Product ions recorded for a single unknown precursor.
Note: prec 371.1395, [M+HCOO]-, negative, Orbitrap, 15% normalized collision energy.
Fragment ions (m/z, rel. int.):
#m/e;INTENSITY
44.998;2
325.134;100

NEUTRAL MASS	326.1413
PRECURSOR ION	C15H23N4O5S-
FORMULA	C14H22N4O3S
GROUPS	amide, sulfonamide, piperidine, pyrazole
SMILES	O=C(c1cn[nH]c1)N1CCC(S(=O)(=O)N2CCCCC2)CC1
